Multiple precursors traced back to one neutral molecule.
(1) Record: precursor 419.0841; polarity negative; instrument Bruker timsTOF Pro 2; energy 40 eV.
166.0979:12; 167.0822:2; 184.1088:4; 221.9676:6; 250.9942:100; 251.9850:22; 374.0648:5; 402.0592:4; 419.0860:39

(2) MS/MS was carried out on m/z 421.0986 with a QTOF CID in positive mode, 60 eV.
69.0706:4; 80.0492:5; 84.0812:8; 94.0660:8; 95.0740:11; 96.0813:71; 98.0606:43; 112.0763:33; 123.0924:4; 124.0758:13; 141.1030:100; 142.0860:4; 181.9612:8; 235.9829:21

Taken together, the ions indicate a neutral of 420.0914 from 419.0841 as [M-H]-; 420.0913 from 421.0986 as [M+H]+.
Formula: C17H21BrN6O2
Fragments: from the [M+H]+ precursor, 235.9829 C9H7BrN3+, 141.1030 C7H13N2O+, 112.0763 C6H10NO+, 98.0606 C5H8NO+, 96.0813 C6H10N+
Smiles: NC(=O)C1CCN(CC(=O)NCc2nc(-c3ccc(Br)cc3)n[nH]2)CC1
